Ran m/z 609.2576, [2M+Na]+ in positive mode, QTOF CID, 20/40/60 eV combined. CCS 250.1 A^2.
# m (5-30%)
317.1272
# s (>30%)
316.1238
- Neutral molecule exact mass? 293.1340
- Molecular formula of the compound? C15H17F2N3O
